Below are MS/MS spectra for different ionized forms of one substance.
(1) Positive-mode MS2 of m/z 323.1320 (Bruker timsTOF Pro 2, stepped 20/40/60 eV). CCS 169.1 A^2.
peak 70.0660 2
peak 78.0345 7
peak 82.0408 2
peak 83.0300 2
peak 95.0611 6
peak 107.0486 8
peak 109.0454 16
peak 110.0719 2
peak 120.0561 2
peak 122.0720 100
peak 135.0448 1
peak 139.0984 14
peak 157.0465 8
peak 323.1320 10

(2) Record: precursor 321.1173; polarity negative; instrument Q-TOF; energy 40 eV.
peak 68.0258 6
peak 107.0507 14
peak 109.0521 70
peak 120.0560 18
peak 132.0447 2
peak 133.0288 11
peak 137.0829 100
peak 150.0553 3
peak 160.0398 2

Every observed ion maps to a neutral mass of 322.1247 from 323.1320 as [M+H]+, 322.1246 from 321.1173 as [M-H]-.
What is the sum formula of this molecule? C15H16F2N4O2. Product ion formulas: from the [M-H]- precursor, 137.0829 C6H9N4-; 133.0288 C8H5O2-; 120.0560 C6H6N3-; 109.0521 C4H5N4-; 107.0507 C7H7O-. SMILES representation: N(C(=O)Cc1ccccc1OC(F)F)C1(c2nnc[nH]2)CCC1.
